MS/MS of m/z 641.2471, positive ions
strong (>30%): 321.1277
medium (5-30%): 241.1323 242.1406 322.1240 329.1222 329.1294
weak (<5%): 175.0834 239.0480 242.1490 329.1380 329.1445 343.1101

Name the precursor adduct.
[2M+H]+
Give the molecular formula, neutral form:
C16H20N2O3S
Annotate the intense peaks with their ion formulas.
239.0480 C10H11N2O3S+
Report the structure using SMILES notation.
CS(=O)(=O)N1CCc2c(NC(=O)CC3C=CCC3)cccc21
Substance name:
2-(cyclopent-2-en-1-yl)-N-(1-methanesulfonyl-2,3-dihydro-1H-indol-4-yl)acetamide
Which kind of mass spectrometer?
Bruker timsTOF Pro 2
Which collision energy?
20/40/60 eV combined
Collision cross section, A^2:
250.9
